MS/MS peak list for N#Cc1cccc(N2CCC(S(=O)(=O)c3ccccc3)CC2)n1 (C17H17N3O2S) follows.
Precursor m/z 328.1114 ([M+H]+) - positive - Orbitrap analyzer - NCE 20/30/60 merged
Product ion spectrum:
mz,intensity,formula
55.0539,5,C4H7+
67.0538,3,C5H7+
105.0443,2,C6H5N2+
121.0392,5,
132.0553,100,C7H6N3+
144.0552,3,C8H6N3+
148.0501,2,
158.0709,15,C9H8N3+
186.1024,60,C11H12N3+
328.1110,69,C17H18N3O2S+
